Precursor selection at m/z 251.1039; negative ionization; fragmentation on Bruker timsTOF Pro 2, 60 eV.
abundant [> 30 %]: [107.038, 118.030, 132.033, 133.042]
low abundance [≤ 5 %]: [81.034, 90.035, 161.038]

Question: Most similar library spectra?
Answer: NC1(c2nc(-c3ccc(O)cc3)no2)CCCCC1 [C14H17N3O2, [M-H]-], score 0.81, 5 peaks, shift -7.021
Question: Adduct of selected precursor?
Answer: [M-H]-
Question: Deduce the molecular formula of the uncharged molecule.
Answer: C12H16N2O4
Question: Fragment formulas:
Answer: 133.042 C7H5N2O-, 132.033 C7H4N2O-, 107.038 C6H5NO-
Question: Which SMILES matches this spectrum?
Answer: CC(C)C(O)C(=O)Nc1ccc(O)cc1C(N)=O
